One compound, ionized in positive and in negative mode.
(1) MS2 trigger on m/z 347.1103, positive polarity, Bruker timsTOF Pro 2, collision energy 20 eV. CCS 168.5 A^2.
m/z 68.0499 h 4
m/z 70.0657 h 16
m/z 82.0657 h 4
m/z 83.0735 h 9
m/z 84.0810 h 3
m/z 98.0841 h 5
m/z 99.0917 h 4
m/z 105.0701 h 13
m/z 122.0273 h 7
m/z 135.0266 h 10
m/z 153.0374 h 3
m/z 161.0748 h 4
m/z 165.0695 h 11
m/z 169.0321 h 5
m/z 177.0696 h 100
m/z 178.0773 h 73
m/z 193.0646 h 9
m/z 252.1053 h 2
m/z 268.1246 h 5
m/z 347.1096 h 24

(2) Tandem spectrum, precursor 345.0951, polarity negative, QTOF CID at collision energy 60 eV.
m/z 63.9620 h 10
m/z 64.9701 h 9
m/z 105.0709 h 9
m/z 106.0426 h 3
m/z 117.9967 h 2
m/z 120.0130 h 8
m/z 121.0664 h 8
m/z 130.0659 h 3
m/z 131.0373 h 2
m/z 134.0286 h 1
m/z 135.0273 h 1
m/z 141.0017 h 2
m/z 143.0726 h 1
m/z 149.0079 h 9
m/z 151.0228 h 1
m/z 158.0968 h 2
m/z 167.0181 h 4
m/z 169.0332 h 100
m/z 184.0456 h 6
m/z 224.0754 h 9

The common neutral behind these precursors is 346.1030 from 347.1103 as [M+H]+, 346.1024 from 345.0951 as [M-H]-.
FORMULA	C14H22N2O4S2
FRAGMENTS	from the [M-H]- precursor, 224.0754 C11H14NO2S-; 169.0332 C8H9O2S-; 105.0709 C8H9-; 64.9701 HO2S-; 63.9620 O2S-
SMILES	O=S(C)(=O)NCCN(C1CC1)S(=O)(=O)c1ccccc1CC
